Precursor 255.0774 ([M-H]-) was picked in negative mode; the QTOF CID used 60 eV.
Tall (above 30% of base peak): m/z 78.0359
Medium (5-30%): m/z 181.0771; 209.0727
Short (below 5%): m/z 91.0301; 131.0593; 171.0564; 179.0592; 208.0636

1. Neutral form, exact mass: 256.0848
2. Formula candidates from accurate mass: C14H12N2O3 (-0.5 ppm), C11H16ClF3O (+1.9 ppm), C9H21ClN2S2 (+4.7 ppm), C13H17ClO3 (-7.6 ppm); 24 CHNOPSFCl formulas within 10 ppm
3. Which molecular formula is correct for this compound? C14H12N2O3
4. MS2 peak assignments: 209.0727 C13H9N2O-; 181.0771 C12H9N2-; 78.0359 C5H4N-
5. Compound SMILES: Cc1ccc(NC(=O)c2cccnc2)c(C(=O)O)c1
6. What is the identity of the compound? 5-methyl-2-(pyridine-3-amido)benzoic acid
